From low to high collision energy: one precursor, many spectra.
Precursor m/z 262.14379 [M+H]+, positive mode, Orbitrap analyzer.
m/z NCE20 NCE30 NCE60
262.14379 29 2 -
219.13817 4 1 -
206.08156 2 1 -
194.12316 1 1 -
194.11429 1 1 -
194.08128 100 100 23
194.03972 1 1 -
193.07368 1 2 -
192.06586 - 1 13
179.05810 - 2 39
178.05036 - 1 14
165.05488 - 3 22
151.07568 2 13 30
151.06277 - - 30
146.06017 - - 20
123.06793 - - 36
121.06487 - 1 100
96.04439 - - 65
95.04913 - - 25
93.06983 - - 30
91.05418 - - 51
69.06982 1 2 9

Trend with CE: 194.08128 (C10H12NO3+) dominant early, 121.06487 (C8H9O+) dominant late.
fragments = 194.08128 C10H12NO3+, 192.06586 C10H10NO3+, 179.05810 C9H9NO3+, 178.05036 C9H8NO3+, 165.05488 C9H9O3+, 151.07568 C9H11O2+, 151.06277 C8H9NO2+, 146.06017 C9H8NO+
formula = C15H19NO3
class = Isoindoles and derivatives / Isoindolines
np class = Alkaloids > Pseudoalkaloids
smiles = COc1c(C)c(OCC=C(C)C)cc2c1CNC2=O
name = Zinnimidine
